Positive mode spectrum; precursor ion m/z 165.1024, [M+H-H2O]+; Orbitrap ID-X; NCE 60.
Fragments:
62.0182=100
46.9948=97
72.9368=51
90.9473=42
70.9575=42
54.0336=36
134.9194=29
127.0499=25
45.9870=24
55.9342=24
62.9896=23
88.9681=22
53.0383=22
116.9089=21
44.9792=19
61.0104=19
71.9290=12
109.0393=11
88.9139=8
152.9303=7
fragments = 109.0393 C5H5N2O+
formula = C9H14N2O2
smiles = CCC(C)n1nc(C(=O)O)cc1C
